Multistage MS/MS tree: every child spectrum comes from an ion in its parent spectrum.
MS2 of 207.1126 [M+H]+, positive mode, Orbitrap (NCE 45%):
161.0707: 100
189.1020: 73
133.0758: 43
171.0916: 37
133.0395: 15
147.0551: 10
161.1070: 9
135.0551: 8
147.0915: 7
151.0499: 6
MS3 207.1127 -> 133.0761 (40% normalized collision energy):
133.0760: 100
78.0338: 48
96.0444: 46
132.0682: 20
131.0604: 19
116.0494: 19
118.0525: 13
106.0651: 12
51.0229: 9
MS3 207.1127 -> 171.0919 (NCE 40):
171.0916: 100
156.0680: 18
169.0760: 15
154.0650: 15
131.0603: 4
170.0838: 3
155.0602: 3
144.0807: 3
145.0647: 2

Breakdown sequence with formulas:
C11H15N2O2+ -(C3H6O2)-> C8H9N2+
C11H15N2O2+ -(H4O2)-> C11H11N2+
{"formula": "C11H14N2O2", "smiles": "O=C(O)c1cccnc1N1CCCCC1", "name": "2-Piperidinonicotinic acid"}
